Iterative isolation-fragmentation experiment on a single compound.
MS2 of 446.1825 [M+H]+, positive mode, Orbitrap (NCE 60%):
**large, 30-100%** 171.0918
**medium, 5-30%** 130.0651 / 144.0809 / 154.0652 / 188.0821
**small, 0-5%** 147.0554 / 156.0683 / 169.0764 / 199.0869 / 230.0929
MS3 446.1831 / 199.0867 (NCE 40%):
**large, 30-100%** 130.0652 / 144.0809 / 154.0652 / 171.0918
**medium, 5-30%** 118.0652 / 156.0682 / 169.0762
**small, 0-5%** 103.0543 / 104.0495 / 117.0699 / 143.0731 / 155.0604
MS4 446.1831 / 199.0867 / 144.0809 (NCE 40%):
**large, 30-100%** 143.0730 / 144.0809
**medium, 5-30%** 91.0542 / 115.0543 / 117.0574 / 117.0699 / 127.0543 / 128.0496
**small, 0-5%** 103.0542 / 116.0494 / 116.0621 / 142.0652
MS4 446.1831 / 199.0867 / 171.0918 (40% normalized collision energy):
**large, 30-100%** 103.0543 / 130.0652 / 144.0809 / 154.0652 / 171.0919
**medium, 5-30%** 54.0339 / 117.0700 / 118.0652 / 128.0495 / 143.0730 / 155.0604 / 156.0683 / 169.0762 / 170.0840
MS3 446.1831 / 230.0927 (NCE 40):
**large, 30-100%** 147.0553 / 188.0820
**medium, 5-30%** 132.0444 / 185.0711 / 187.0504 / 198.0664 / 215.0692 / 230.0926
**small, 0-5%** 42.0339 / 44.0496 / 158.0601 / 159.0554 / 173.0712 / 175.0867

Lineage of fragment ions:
C24H24N5O4+, minus C12H13N3O3 gives C12H11N2O+, minus C2HNO gives C10H10N+
C24H24N5O4+, minus C12H13N3O3 gives C12H11N2O+, minus CO gives C11H11N2+
C24H24N5O4+, minus C12H12N2O2 gives C12H12N3O2+
1. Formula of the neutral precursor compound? C24H23N5O4
2. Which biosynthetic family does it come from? Alkaloids > Anthranilic acid alkaloids
3. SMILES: CC1NC2N(C1=O)c1ccccc1C2(O)CC1C(=O)NC(C)c2nc3ccccc3c(=O)n21
4. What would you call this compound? Fumiquinazoline a
5. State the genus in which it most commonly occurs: Aspergillus
